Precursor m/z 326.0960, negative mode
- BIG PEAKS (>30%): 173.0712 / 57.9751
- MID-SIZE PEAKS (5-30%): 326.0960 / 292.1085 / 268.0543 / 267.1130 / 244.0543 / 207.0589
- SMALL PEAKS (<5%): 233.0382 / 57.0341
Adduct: [M-H]-
Neutral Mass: 327.1041
Candidate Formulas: C14H21ClF3NS (-0.8 ppm), C17H17N3O2S (-2.7 ppm), C17H14F5N (-4.2 ppm), C14H19Cl2N5 (+4.7 ppm), C15H16F3N3S (+4.8 ppm); 33 CHNOPSFCl formulas within 5 ppm
Formula: C17H17N3O2S
Smiles: CC1=C(C(=O)Nc2ccccc2)C(c2ccc(C)o2)NC(=S)N1
Instrument: Orbitrap ID-X
Collision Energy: NCE 20%
